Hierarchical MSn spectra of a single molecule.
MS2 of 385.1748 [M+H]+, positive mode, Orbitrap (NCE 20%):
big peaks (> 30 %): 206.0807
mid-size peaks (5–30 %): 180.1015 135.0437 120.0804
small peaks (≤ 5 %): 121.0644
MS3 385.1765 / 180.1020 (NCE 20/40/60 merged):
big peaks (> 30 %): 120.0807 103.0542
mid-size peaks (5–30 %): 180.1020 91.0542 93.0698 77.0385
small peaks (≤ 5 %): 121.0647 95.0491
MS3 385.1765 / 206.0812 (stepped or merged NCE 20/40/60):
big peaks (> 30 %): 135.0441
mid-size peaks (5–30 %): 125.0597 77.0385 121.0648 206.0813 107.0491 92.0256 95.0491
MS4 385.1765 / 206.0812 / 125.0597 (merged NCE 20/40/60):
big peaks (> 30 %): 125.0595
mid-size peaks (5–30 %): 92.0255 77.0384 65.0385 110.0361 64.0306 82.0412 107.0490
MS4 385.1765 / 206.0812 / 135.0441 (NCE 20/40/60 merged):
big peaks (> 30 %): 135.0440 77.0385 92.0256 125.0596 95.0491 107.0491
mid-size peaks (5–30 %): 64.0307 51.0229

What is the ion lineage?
C21H25N2O5+, minus C11H11NO3 gives C10H14NO2+
C21H25N2O5+, minus C10H13NO2 gives C11H12NO3+, minus C3H5NO gives C8H7O2+
Formula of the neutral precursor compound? C21H24N2O5. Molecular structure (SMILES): COC(=O)C(Cc1ccccc1)NC(=O)CCNC(=O)c1cccc(OC)c1.
